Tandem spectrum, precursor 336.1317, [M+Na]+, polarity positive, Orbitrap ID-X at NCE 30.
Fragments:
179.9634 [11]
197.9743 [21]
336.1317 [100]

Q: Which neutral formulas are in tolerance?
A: C17H19N3O3 (-0.5 ppm), C9H21ClFN7O2 (-1.4 ppm), C12H20ClN7O (+2.2 ppm), C14H20FN3O4 (-4.2 ppm); 17 CHNOPSFCl formulas within 5 ppm
Q: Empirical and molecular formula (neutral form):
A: C17H19N3O3
